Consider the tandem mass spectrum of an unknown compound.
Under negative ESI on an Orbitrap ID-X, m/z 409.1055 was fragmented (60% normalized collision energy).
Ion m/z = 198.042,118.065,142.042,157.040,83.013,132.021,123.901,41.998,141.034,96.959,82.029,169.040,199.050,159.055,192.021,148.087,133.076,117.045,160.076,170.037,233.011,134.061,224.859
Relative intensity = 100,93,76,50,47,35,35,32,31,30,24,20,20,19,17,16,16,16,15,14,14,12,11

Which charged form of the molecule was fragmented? [M-H]-
What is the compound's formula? C21H19ClN4O3
Connectivity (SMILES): CC(=O)Nc1cccc(C(C)=NNC(=O)c2c(-c3ccccc3Cl)noc2C)c1
